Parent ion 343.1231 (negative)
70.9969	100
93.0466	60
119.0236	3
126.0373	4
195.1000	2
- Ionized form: [M-H]-
- Composition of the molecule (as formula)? C17H20N4O2S
- Write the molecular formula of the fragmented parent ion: C17H19N4O2S-
- What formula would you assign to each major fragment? 126.0373 C6H8NS-; 93.0466 C5H5N2-
- Which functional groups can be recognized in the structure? amide; pyridine; thiazole
- Give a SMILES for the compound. CCc1nc2c(s1)C(N(C)C(=O)C(=O)Nc1cccnc1)CCC2
- Instrument: Bruker timsTOF Pro 2
- Which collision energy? 60 eV
- Collision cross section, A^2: 188.4
